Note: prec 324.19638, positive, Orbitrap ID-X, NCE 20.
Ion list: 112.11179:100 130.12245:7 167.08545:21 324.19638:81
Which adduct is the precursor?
[M+H]+
Molecular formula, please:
C21H25NO2
Peak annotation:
167.08545 C13H11+; 130.12245 C7H16NO+; 112.11179 C7H14N+
Name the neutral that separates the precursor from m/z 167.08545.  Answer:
C8H15NO2
Likely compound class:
Diphenylmethanes
Which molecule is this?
piperidolate
Predicted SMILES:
c1(C(C(=O)OC2CCCN(CC)C2)c2ccccc2)ccccc1
